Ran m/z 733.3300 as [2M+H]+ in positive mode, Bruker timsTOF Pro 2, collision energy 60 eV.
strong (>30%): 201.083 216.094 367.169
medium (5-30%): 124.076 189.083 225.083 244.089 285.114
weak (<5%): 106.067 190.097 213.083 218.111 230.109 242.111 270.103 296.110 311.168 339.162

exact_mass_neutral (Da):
366.1604
From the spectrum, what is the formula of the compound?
C19H19FN6O
Any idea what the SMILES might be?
O=C(c1cn(C2CCC2)nn1)N1CCc2c(ncn2-c2ccc(F)cc2)C1
